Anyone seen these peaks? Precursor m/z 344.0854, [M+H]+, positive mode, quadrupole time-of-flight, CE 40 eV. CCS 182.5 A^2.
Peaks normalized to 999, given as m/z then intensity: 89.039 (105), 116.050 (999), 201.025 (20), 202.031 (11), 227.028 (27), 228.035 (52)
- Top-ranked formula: C20H13N3OS
- Connectivity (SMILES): N#Cc1ccc(Cn2cnc3scc(-c4ccccc4)c3c2=O)cc1
